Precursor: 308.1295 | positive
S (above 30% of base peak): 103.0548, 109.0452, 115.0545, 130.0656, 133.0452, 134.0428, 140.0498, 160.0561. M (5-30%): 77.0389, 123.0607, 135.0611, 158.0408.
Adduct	[M+H]+
Candidate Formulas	C16H18FNO4 (+0.8 ppm), C11H22ClN5OS (-3.7 ppm), C10H20F3NO6 (-6.7 ppm); 35 CHNOPSFCl formulas within 10 ppm
Formula	C16H18FNO4
Precursor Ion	C16H19FNO4+
Groups	carboxylic acid, amide, benzene ring, aryl fluoride
Smiles	C(=O)(C1CCOCC1)N1CCc2cc(F)c(C(=O)O)cc2C1
Instrument	Bruker timsTOF Pro 2
Collision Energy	60 eV
Ccs	173.6
